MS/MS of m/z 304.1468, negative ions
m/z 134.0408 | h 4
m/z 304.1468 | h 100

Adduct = [M-H]-
Neutral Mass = 305.1540
Formula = C16H20FN3O2
Fragments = 134.0408 C8H5FN-
Smiles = O=C(NCCCN1CCOCC1)c1cc2cc(F)ccc2[nH]1
Instrument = Orbitrap ID-X
Collision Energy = NCE 20%
